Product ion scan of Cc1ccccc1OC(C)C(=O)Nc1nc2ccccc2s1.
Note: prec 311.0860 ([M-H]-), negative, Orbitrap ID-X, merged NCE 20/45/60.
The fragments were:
strong (>30%): 107.050 [C7H7O-] 311.085 [C17H15N2O2S-]
medium (5-30%): 148.009 [C7H4N2S-] 149.017 [C7H5N2S-] 150.001 203.027 [C10H7N2OS-] 239.064 [C14H11N2S-]
